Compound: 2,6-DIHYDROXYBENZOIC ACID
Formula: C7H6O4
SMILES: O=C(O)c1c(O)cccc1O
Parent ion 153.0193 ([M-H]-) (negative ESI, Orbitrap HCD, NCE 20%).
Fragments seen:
Intense (over 30%)	153.0191 [C7H5O4-], 109.0292 [C6H5O2-]
Moderate (5 to 30%)	135.0086 [C7H3O3-], 65.0393 [C5H5-]
